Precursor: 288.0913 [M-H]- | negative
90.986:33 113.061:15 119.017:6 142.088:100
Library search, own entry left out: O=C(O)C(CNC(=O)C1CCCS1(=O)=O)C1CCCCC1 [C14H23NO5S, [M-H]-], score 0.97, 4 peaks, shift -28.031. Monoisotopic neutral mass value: 289.0984. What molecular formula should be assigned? C12H19NO5S. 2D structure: O=C(O)C(CNC(=O)C1CCCS1(=O)=O)CC1CC1. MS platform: Bruker timsTOF Pro 2. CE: 40 eV. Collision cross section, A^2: 167.7.
